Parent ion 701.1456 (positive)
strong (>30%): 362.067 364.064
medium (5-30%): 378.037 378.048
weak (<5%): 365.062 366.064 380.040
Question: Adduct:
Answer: [2M+Na]+
Question: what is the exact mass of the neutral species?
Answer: 339.0775
Question: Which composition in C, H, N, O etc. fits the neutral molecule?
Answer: C18H14ClN3O2
Question: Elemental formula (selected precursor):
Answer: C36H28Cl2N6NaO4+
Question: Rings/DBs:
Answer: 13
Question: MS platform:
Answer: Bruker timsTOF Pro 2
Question: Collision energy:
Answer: 20 eV
Question: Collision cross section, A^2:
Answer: 243.5
